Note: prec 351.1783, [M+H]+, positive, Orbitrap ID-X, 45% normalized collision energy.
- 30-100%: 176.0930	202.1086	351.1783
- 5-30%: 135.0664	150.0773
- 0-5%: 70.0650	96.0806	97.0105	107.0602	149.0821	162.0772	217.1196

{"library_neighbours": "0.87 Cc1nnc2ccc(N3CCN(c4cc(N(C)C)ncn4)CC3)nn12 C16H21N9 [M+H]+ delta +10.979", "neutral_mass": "350.1716", "formula": "C16H18N10", "smiles": "C1CN(c2ncnc3c2ncn3C)CCN1c1ccc2nnc(C)n2n1", "name": "9-methyl-6-(4-{3-methyl-[1,2,4]triazolo[4,3-b]pyridazin-6-yl}piperazin-1-yl)-9H-purine"}
